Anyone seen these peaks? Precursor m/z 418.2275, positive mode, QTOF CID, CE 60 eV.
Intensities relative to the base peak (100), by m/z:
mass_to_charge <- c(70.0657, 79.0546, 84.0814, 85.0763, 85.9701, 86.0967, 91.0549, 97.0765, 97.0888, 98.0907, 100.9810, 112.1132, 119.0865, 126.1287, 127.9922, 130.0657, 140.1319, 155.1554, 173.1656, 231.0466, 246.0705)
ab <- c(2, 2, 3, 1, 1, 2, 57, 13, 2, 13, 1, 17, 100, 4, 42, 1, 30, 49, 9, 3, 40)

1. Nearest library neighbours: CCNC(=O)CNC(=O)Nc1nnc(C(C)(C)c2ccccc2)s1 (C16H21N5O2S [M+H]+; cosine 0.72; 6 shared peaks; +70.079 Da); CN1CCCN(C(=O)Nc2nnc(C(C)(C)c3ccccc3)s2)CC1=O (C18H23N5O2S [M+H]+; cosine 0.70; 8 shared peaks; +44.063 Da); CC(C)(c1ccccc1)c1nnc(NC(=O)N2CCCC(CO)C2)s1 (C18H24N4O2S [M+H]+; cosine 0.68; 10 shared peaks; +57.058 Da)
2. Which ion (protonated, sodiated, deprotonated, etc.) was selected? [M+H]+
3. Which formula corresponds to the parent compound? C21H31N5O2S
4. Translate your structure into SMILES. CC1CN(CC(C)(C)O)CCN1C(=O)Nc1nnc(C(C)(C)c2ccccc2)s1
